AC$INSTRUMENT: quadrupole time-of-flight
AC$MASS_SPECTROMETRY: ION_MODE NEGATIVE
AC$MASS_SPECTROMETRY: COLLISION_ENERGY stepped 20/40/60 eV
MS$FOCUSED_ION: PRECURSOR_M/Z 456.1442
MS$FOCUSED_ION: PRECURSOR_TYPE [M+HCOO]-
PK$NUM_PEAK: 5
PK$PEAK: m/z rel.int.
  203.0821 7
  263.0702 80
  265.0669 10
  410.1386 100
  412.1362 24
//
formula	C21H22ClN5O2
smiles	Cc1ccc(CNC(=O)NCC(=O)NCc2c(Cl)cccc2-n2ccnc2)cc1
